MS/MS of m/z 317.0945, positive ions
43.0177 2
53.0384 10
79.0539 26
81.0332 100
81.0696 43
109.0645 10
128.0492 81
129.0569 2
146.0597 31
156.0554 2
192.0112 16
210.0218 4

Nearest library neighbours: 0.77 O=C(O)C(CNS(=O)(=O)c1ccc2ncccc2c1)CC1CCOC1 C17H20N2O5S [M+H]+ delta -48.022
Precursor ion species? [M+H]+
Formulas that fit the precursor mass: C17H9FN6 (-0.2 ppm), C9H19ClFN4O3P (+1.6 ppm), C9H13FN8O2S (+1.9 ppm), C16H16N2O3S (-3.0 ppm), C13H18Cl2N4O (+4.6 ppm); 32 CHNOPSFCl formulas within 5 ppm
Formula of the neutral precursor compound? C16H16N2O3S
Write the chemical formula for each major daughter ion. 192.0112 C9H6NO2S+; 128.0492 C9H6N+; 109.0645 C7H9O+; 81.0696 C6H9+; 81.0332 C5H5O+; 79.0539 C6H7+; 53.0384 C4H5+
Can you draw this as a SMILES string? c1(S(=O)(=O)NC(C)Cc2ccoc2)cccc2cccnc12
Which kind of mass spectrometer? Orbitrap ID-X
Collision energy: NCE 60
